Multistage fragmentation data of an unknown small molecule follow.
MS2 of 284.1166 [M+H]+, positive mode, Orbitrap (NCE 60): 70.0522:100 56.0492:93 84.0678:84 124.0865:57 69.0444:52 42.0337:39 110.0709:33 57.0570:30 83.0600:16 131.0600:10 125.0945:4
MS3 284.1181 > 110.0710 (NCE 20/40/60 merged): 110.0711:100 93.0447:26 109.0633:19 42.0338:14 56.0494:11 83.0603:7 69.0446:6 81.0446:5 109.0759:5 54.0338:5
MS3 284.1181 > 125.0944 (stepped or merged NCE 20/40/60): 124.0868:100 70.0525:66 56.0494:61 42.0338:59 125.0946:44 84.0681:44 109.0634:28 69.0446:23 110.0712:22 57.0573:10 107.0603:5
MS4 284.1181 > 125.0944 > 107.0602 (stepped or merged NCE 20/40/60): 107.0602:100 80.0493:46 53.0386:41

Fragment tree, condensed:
C11H18N5O2S+ -(C6H10N2O2S)-> C5H8N3+
C11H18N5O2S+ -(C5H7N2O2S)-> C6H11N3+ -(H4N)-> C6H7N2+
Molecular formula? C11H17N5O2S. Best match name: N-(3-ethyl-1-methyl-1H-pyrazol-4-yl)-1,4-dimethyl-1H-pyrazole-5-sulfonamide. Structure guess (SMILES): CCc1nn(C)cc1NS(=O)(=O)c1c(C)cnn1C.
